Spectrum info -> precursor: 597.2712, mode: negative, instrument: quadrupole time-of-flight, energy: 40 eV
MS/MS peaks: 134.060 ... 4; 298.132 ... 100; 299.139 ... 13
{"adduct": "[2M-H]-", "formula": "C15H17N5O2", "fragments": "298.132 C15H16N5O2-; 134.060 C8H8NO-", "groups": "amide, phenol, aniline nitrogen, benzene ring, piperazine", "smiles": "NC(=O)c1cncc(N2CCN(c3cccc(O)c3)CC2)n1", "name": "6-[4-(3-hydroxyphenyl)piperazin-1-yl]pyrazine-2-carboxamide"}
